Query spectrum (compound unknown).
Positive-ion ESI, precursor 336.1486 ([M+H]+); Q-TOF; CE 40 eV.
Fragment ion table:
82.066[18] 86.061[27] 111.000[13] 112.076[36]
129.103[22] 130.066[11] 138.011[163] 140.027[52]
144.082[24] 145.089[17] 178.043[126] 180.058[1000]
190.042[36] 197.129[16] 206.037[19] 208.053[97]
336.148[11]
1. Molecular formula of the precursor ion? C17H23ClN3O2+
2. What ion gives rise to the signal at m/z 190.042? C11H9ClN+
3. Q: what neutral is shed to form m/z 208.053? C6H12N2O
4. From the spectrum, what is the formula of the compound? C17H22ClN3O2
5. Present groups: amide; secondary amine; aniline nitrogen; benzene ring; pyrrolidine; aryl chloride
6. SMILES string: C1C(NC2COC2)CN1C(=O)C1CCN(c2ccccc2Cl)C1
